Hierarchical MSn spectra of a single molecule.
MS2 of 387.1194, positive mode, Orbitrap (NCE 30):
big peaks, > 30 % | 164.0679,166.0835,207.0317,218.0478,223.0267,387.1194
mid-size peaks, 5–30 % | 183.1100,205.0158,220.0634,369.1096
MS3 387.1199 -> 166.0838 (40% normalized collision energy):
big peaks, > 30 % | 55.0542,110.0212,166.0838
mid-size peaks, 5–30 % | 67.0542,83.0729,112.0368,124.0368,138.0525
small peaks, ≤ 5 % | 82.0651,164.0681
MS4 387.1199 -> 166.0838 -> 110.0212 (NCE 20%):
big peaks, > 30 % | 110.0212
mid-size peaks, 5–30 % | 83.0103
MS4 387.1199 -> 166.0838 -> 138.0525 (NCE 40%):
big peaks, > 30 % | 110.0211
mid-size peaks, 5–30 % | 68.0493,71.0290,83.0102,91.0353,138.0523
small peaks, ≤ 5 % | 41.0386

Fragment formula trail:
C17H19ClF3N4O+ -(C10H8ClN3O)-> C7H11F3N+ -(C4H8)-> C3H3F3N+
C17H19ClF3N4O+ -(C10H8ClN3O)-> C7H11F3N+ -(C2H4)-> C5H7F3N+
ADDUCT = [M+H]+
FORMULA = C17H18ClF3N4O
SMILES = O=C(NCC1CCN(CC(F)(F)F)C1)c1cc(-c2ccccc2Cl)n[nH]1
